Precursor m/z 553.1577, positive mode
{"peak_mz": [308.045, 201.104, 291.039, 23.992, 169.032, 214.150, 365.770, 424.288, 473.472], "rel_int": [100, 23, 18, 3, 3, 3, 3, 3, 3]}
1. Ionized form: [2M+H]+
2. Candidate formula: C11H14F2N2O2S
3. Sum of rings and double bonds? 5
4. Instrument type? Bruker timsTOF Pro 2
5. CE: 60 eV
6. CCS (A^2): 214.0
